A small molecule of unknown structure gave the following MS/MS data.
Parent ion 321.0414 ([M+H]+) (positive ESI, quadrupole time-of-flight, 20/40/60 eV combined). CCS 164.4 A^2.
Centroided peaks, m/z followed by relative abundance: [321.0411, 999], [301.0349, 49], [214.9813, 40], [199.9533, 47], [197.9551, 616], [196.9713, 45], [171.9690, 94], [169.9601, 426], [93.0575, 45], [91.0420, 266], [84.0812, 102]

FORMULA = C12H15BrF2N2O
SMILES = Cc1c(Br)cncc1C(=O)NC(C)(C)C(C)(F)F
NAME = 5-bromo-N-(3,3-difluoro-2-methylbutan-2-yl)-4-methylpyridine-3-carboxamide
